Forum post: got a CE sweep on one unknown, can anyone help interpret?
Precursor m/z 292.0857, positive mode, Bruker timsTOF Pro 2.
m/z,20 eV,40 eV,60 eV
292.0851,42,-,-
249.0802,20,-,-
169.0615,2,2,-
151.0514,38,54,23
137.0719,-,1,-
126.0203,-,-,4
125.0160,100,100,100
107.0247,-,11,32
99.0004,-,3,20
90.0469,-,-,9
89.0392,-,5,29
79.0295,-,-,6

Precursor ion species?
[M+H]+
Q: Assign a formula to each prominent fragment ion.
125.0160 C7H6Cl+; 107.0247 C5H3N2O+; 89.0392 C7H5+
What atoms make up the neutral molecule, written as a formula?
C14H14ClN3O2
Identity:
N-[(4-chlorophenyl)methyl]-5H,6H,8H-imidazo[2,1-c][1,4]oxazine-2-carboxamide
SMILES:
O=C(NCc1ccc(Cl)cc1)c1cn2c(n1)COCC2
